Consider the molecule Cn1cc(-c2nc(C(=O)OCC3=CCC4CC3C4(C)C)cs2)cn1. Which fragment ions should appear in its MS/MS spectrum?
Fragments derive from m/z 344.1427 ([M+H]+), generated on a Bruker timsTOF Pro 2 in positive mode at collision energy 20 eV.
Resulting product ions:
{210.0318 100 [C8H8N3O2S+], 135.1174 68 [C10H15+], 93.0699 52 [C7H9+], 192.0236 39 [C8H6N3OS+], 107.0854 10 [C8H11+], 79.0547 8 [C6H7+], 192.0168 7, 79.0520 5}
CCS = 270.6
